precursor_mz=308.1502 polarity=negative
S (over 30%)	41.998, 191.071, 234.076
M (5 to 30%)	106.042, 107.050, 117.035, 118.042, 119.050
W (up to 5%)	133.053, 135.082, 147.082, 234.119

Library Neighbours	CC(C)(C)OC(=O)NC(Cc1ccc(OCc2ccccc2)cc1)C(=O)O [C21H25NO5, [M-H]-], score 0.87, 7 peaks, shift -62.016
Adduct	[M-H]-
Candidate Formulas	C14H25F2NO2S (+0.2 ppm), C16H23NO5 (-0.5 ppm), C12H19F4N5 (-0.6 ppm), C11H24ClN5O3 (+2.3 ppm), C10H24N5O4P (+2.9 ppm); 12 CHNOPSFCl formulas within 5 ppm
Formula	C16H23NO5
Fragments	234.076 C12H12NO4-, 191.071 C11H11O3-, 119.050 C8H7O-, 118.042 C8H6O-, 117.035 C8H5O-, 107.050 C7H7O-, 106.042 C7H6O-, 41.998 CNO-
Smiles	O=C(NC(Cc1ccc(OCC)cc1)C(=O)O)OC(C)(C)C
Instrument	Orbitrap ID-X, MSn scans merged into one pseudo-MS2
Collision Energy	NCE 15/20/40/60 merged
